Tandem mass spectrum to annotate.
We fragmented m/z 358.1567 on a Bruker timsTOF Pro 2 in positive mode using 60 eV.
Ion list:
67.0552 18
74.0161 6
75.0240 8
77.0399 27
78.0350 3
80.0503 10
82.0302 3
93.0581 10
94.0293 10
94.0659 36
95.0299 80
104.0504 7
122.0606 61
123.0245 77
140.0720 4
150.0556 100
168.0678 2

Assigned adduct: [M+H]+. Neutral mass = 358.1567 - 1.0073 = 357.1494 Da.
Elemental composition C19H20FN3O3 (+1.6 ppm, RDBE 11), picked from 69 formulas within 10 ppm.
My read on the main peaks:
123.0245 C7H4FO+, loss of C12H17N3O2
122.0606 C7H8NO+, loss of C12H13FN2O2
95.0299 C6H4F+, loss of C13H17N3O3
94.0293 C5H4NO+, loss of C14H17FN2O2
Suggested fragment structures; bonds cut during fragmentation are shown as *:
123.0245 *C(=O)c1ccc(F)cc1
122.0606 *c1cc(CC)c[nH]c1=O
95.0299 *c1ccc(F)cc1
94.0293 *c1c[nH]c(=O)c(*)c1
Best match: C(=O)(c1cc(CC)c[nH]c1=O)N1CCN(C(=O)c2ccc(F)cc2)CC1 [C19H20FN3O3]
